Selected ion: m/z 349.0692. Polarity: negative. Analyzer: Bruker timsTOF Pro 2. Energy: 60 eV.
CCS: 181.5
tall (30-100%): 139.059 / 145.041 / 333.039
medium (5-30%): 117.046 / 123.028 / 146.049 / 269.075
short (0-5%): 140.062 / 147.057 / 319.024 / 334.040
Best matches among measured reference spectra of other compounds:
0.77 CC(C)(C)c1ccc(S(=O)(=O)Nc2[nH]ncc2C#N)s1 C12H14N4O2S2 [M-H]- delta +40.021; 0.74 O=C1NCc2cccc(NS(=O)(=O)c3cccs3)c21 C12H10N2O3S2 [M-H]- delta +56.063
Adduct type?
[M-H]-
Calculate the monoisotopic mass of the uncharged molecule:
350.0759
Best-fit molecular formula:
C16H18N2O3S2
Suggested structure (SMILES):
CC(C)(C)c1ccc(S(=O)(=O)Nc2cccc3c2C(=O)NC3)s1
